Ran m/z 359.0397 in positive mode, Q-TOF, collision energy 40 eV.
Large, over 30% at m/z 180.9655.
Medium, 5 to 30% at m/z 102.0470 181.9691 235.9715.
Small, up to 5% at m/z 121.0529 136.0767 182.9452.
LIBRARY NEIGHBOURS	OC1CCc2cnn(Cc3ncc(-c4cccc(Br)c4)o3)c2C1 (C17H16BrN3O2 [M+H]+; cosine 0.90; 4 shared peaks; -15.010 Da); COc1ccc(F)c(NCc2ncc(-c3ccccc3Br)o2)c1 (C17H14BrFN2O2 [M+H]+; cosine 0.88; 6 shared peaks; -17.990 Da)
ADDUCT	[M+H]+
FORMULA	C17H15BrN2O2
PRECURSOR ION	C17H16BrN2O2+
FRAGMENTS	235.9715 C10H7BrNO+, 136.0767 C8H10NO+
NAME	N-{[5-(2-bromophenyl)-1,3-oxazol-2-yl]methyl}-2-methoxyaniline
SMILES	COc1ccccc1NCc1ncc(-c2ccccc2Br)o1
